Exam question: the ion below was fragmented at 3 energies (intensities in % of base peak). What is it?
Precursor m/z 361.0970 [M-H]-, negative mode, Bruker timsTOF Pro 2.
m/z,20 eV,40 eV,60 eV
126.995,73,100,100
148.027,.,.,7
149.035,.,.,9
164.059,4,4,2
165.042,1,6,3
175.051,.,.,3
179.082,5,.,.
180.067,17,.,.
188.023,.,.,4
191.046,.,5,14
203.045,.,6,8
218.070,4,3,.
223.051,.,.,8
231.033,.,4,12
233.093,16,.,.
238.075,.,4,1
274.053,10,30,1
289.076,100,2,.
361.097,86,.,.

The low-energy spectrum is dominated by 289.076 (C15H14ClN2O2-), the high-energy spectrum by 126.995 (C6H4ClO-).
fragments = 289.076 C15H14ClN2O2-, 233.093 C12H13N2O3-, 191.046 C9H7N2O3-, 126.995 C6H4ClO-
formula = C18H19ClN2O4
name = 2-(3-chlorophenoxy)-N-(5-acetamido-2-methoxyphenyl)propanamide
smiles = COc1ccc(NC(C)=O)cc1NC(=O)C(C)Oc1cccc(Cl)c1
